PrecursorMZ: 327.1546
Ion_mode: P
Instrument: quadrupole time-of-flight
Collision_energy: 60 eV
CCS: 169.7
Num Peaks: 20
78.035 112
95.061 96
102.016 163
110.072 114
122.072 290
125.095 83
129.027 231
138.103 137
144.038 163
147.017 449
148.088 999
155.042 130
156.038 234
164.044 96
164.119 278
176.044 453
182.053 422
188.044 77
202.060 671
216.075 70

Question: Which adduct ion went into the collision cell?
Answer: [M+H]+
Question: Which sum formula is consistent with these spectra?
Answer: C14H17F3N6
Question: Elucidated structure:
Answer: CC(C)c1nnc2n1CC(Nc1nccc(C(F)(F)F)n1)CC2
Question: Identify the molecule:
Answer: N-[3-(propan-2-yl)-5H,6H,7H,8H-[1,2,4]triazolo[4,3-a]pyridin-6-yl]-4-(trifluoromethyl)pyrimidin-2-amine
